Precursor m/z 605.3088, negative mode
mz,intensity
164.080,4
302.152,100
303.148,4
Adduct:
[2M-H]-
Provide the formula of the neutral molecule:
C16H21N3O3
Parent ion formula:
C32H41N6O6-
Which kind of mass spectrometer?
Bruker timsTOF Pro 2
Energy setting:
40 eV
Collision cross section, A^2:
243.1
